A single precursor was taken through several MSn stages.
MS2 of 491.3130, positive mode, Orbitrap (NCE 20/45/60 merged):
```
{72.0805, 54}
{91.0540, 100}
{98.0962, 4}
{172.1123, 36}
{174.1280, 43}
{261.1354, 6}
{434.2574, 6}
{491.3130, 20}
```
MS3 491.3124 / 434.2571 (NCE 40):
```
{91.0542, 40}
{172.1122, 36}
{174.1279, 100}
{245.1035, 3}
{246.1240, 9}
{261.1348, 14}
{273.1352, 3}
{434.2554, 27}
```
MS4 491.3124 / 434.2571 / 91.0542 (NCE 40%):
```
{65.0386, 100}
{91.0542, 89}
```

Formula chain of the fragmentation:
C28H39N6O2+, minus C3H7N gives C25H32N5O2+, minus C18H25N5O2 gives C7H7+
1. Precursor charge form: [M+H]+
2. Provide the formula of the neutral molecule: C28H38N6O2
3. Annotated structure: COc1cc2nc(N3CCCN(C)CC3)nc(NC3CCN(Cc4ccccc4)CC3)c2cc1OC
